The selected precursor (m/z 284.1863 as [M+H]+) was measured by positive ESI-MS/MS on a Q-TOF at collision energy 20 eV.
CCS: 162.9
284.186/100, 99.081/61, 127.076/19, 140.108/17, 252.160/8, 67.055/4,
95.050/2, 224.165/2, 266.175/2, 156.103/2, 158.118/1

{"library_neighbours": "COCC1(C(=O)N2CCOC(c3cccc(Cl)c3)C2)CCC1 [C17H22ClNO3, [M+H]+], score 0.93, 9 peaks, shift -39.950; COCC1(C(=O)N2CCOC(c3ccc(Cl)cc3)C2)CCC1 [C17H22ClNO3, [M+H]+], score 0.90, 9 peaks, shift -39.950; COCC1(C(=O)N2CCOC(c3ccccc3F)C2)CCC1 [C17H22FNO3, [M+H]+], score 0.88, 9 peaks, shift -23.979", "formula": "C15H25NO4", "fragments": "252.160 C14H22NO3+, 140.108 C8H14NO+, 127.076 C7H11O2+, 99.081 C6H11O+, 67.055 C5H7+", "neutral_losses": "CH4O (methanol) to 252.160", "smiles": "COCC1(C(=O)N2CCCC(CCC(=O)O)C2)CCC1"}
